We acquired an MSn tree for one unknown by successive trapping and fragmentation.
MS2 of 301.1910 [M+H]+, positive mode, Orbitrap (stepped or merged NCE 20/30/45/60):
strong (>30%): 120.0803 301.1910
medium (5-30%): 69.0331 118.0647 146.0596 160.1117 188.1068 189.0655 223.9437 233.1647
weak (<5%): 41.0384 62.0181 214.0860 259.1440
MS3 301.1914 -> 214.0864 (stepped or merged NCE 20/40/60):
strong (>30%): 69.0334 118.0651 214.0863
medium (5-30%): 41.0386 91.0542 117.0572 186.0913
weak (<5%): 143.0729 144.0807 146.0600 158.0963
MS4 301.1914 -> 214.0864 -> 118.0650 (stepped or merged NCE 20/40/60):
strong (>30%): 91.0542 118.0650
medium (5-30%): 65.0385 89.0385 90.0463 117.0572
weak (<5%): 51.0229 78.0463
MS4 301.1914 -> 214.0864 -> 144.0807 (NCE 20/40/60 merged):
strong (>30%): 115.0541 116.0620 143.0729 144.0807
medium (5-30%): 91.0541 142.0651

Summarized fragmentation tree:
C18H25N2O2+ -(C5H13N)-> C13H12NO2+ -(C5H4O2)-> C8H8N+
C18H25N2O2+ -(C5H13N)-> C13H12NO2+ -(C3H2O2)-> C10H10N+
So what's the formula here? C18H24N2O2
Which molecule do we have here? 1-CYCLOPROPANECARBONYL-N-(3-METHYLBUTYL)-2,3-DIHYDRO-1H-INDOLE-4-CARBOXAMIDE
Q: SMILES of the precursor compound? CC(C)CCNC(=O)c1cccc2c1CCN2C(=O)C1CC1
